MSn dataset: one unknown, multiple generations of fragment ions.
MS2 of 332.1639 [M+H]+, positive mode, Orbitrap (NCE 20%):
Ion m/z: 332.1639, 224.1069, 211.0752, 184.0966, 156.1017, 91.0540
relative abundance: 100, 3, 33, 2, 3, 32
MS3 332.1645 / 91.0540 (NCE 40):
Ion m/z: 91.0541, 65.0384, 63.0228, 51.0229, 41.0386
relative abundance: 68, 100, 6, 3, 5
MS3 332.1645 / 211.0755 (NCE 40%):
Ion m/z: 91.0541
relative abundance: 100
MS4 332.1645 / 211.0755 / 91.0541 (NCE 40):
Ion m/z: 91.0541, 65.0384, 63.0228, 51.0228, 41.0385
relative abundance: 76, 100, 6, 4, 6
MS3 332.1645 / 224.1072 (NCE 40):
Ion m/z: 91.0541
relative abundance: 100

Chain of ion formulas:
C22H22NO2+, minus C15H15NO2 gives C7H7+
C22H22NO2+, minus C8H11N gives C14H11O2+, minus C7H4O2 gives C7H7+
C22H22NO2+, minus C7H8O gives C15H14NO+
- Formula: C22H21NO2
- Can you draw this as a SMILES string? CN(Cc1ccccc1)C(=O)c1ccc(OCc2ccccc2)cc1
